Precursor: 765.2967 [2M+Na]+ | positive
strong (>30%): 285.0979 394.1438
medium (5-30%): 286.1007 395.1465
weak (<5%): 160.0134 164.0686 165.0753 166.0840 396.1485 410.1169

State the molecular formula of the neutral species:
C21H22FNO4
Parent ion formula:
C42H44F2N2NaO8+
Can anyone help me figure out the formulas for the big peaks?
166.0840 C7H13NNaO2+, 164.0686 C7H11NNaO2+
IHD?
11
What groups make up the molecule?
ester; amide; benzene ring; piperidine; aryl fluoride
Enter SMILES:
O=C(OCC(=O)N1CCCCC1)c1ccccc1OCc1ccc(F)cc1
Instrument:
Bruker timsTOF Pro 2
Which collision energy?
stepped 20/40/60 eV
CCS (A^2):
252.2
